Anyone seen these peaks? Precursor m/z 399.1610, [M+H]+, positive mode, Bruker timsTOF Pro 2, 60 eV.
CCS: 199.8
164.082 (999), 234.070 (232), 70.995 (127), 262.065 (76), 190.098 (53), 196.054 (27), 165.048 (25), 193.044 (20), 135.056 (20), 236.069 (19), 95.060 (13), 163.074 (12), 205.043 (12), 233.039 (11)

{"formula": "C19H22N6O2S", "precursor_ion": "C19H23N6O2S+", "fragments": "262.065 C12H12N3O2S+, 234.070 C11H12N3OS+, 164.082 C8H10N3O+", "smiles": "Cc1cnn(C2CN(C(=O)c3sc(-c4c(C)c(C)nn(C)c4=O)nc3C)C2)c1"}
